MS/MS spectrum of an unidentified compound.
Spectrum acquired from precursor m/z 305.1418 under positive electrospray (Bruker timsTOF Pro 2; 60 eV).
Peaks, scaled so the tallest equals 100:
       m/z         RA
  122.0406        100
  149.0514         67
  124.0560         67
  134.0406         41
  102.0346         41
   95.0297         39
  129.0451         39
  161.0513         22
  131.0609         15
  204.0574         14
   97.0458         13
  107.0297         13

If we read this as [M+H]+, the neutral should be 305.1418 - 1.0073 = 304.1345 Da.
Filtering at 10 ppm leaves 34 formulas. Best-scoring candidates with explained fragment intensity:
C8H17FN10S +0.9 ppm, 84%
C15H17FN4O2 +3.2 ppm, 100%
C8H14F2N10O +8.3 ppm, 92%
C10H15F3N8 -8.7 ppm, 84%
Highest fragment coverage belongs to C15H17FN4O2, which deviates by +3.2 ppm and has RDBE 9.
So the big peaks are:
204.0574 C10H7FN3O+, loss of C5H11NO
161.0513 C9H6FN2+, loss of C6H12N2O2
97.0458 C6H6F+, loss of C9H12N4O2
95.0297 C6H4F+, loss of C9H14N4O2
Fragment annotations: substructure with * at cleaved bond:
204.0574 *C(=O)Nc1cnn(-c2ccccc2F)c1
161.0513 *c1cnn(-c2ccccc2F)c1
97.0458 *c1ccccc1F
95.0297 *c1ccccc1F
So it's O=C(NCC1CC(O)C1)Nc1cnn(-c2ccccc2F)c1, which fits C15H17FN4O2.
No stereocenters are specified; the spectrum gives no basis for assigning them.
